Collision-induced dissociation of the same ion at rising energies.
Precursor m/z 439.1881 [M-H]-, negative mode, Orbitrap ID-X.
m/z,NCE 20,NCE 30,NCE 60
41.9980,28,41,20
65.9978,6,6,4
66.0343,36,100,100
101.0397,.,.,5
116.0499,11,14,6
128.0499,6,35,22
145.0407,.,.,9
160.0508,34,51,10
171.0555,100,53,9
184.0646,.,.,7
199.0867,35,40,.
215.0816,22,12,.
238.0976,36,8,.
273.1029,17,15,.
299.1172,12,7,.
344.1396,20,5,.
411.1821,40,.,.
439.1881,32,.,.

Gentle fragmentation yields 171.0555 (C10H7N2O-) as the main ion, while stronger fragmentation makes 66.0343 (C4H4N-) the main ion.
Q: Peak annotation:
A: 215.0816 C12H11N2O2-; 199.0867 C12H11N2O-; 171.0555 C10H7N2O-; 128.0499 C9H6N-; 116.0499 C8H6N-; 66.0343 C4H4N-; 41.9980 CNO-
Q: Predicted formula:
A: C25H24N6O2
Q: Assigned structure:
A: COc1ccc2[nH]cc(CCNC(=O)c3nnn(Cc4ccccc4)c3-n3cccc3)c2c1
